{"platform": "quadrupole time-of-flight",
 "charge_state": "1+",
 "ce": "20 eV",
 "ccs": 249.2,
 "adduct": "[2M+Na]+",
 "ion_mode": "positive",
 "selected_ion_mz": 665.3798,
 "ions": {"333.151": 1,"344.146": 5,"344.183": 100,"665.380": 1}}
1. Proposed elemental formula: C18H27NO4
2. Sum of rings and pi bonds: 6
